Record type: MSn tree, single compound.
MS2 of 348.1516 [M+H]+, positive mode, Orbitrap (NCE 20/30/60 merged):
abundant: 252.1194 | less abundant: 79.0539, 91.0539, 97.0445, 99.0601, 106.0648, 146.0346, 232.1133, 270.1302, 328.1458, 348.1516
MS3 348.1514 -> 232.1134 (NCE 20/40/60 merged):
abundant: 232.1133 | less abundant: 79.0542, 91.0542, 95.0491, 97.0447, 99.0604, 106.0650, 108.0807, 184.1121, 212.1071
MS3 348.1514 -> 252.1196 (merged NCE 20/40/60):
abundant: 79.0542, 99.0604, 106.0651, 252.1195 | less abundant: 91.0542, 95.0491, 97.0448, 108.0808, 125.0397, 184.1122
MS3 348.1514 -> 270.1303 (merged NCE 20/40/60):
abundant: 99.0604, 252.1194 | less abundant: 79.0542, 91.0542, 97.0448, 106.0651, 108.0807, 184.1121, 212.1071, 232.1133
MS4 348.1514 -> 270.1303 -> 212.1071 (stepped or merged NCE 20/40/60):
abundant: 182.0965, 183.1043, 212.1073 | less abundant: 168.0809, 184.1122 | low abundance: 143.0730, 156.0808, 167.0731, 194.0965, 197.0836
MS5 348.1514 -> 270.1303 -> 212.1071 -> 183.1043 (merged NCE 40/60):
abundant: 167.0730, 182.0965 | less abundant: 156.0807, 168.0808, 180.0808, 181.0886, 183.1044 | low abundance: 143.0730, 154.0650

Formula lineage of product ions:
C18H20F2N3O2+ -(C4H5FN2O)-> C14H15FNO+
C18H20F2N3O2+ -(C4H4N2O)-> C14H16F2NO+
FORMULA: C18H19F2N3O2
SMILES: O=C(Nc1cccc(Cn2cccnc2=O)c1)C1CCCC(F)(F)C1
